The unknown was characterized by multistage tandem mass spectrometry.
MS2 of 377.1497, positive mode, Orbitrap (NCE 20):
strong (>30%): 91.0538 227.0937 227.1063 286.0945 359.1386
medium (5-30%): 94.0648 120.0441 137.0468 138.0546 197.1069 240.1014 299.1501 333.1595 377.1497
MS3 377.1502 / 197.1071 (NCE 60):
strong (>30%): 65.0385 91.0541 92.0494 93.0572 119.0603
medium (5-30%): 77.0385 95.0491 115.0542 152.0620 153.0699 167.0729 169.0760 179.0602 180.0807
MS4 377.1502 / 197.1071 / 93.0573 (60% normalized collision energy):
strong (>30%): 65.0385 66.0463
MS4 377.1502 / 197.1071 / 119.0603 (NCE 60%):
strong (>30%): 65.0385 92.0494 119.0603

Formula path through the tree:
C22H21N2O4+, minus C9H8O4 gives C13H13N2+, minus C7H6N gives C6H7N+
C22H21N2O4+, minus C9H8O4 gives C13H13N2+, minus C6H6 gives C7H7N2+
{"adduct": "[M+H]+", "formula": "C22H20N2O4", "smiles": "COc1cccc(C=NNc2ccccc2C(=O)O)c1OCc1ccccc1"}
